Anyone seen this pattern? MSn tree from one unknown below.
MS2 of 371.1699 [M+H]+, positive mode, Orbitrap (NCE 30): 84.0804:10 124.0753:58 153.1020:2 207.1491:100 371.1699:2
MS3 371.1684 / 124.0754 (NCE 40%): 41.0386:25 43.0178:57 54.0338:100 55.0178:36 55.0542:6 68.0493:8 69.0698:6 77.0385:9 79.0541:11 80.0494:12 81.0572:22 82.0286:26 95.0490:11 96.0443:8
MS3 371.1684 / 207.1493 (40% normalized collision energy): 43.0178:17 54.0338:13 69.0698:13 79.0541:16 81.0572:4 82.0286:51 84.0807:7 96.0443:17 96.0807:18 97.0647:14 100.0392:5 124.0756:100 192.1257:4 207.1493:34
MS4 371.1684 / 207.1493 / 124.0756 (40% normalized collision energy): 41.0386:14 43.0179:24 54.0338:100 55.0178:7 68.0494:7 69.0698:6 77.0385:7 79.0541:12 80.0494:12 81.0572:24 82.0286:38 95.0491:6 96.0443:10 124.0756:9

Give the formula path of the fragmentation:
C17H22F3N4O2+, minus C10H12F3N3O gives C7H10NO+
C17H22F3N4O2+, minus C5H3F3N2O gives C12H19N2O+, minus C5H9N gives C7H10NO+
1. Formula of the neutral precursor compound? C17H21F3N4O2
2. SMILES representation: CC(C)c1ocnc1CN1CCC(Oc2nccc(C(F)(F)F)n2)CC1
